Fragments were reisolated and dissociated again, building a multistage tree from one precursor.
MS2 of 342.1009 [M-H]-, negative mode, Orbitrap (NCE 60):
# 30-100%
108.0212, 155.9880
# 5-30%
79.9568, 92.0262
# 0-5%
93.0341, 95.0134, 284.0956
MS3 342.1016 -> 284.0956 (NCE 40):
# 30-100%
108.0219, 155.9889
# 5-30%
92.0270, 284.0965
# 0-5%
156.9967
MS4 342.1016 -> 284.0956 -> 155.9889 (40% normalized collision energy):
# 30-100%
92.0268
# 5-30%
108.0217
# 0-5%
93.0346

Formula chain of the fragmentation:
C15H20NO6S- -(C2H2O2)-> C13H18NO4S- -(C7H14NO)-> C6H4O3S-
From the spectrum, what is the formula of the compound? C15H21NO6S
Which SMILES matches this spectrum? CN(CC1CCOCC1)S(=O)(=O)c1ccc(OCC(=O)O)cc1
